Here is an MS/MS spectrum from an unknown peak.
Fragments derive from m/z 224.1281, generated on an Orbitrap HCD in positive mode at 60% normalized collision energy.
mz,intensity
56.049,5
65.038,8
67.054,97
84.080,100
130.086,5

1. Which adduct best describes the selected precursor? [M+H]+
2. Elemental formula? C12H17NO3
3. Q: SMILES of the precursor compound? O=C(O)C1CCCCN1C(=O)C1CC=CC1
